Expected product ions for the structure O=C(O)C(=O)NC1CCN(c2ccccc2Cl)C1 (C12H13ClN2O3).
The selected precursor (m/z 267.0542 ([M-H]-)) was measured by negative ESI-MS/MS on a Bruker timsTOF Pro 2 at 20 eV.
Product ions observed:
less abundant (5-30%) at m/z 267.053 [C12H12ClN2O3-],239.059 [C11H12ClN2O2-],167.037 [C8H8ClN2-],140.026 [C7H7ClN-].
abundant (>30%) at m/z 195.069 [C10H12ClN2-].
